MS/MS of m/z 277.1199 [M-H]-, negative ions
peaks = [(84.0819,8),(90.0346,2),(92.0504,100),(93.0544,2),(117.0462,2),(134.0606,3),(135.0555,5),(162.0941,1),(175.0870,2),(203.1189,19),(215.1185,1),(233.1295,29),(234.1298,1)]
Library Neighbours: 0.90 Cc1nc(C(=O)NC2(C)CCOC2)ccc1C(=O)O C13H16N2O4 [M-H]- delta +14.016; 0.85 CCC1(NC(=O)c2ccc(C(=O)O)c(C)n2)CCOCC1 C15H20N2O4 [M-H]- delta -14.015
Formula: C14H18N2O4
Precursor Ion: C14H17N2O4-
Neutral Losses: CO2 (carbon dioxide) to 233.1295
Groups: carboxylic acid; amide; pyridine
Smiles: Cc1nc(C(=O)NC2CCOC2(C)C)ccc1C(=O)O
Instrument: Bruker timsTOF Pro 2
Collision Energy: 40 eV
Ccs: 175.4
